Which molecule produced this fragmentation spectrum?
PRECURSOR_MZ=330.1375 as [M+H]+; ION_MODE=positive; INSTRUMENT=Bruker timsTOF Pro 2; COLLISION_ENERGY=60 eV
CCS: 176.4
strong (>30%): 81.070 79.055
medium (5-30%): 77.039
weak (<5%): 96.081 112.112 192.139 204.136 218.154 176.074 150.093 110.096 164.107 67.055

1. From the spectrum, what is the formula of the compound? C15H23NO5S
2. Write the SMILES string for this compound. C=CCN(C(=O)C1CCC(C(=O)O)CC1)C1CCS(=O)(=O)C1
3. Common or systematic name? 4-[(1,1-dioxo-1lambda6-thiolan-3-yl)(prop-2-en-1-yl)carbamoyl]cyclohexane-1-carboxylic acid
